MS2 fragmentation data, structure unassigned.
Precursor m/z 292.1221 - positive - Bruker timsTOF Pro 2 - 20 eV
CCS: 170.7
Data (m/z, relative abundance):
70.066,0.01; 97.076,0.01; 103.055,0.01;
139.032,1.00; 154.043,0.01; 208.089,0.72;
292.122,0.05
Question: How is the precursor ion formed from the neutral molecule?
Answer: [M+H]+
Question: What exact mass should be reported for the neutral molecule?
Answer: 291.1138
Question: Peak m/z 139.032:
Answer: C8H8Cl+
Question: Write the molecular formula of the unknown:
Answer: C15H18ClN3O
Question: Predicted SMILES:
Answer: Cc1nc(C2(NCc3ccc(C)c(Cl)c3)CCC2)no1
